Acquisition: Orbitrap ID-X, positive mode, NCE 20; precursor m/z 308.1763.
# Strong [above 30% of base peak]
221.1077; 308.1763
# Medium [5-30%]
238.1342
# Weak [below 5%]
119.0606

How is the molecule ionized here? [M+H]+. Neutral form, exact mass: 307.1685. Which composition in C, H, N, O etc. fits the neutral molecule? C19H21N3O. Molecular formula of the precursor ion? C19H22N3O+. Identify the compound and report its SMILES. CC(C)C(=O)NC(Cc1ccccc1)c1nc2ccccc2[nH]1.
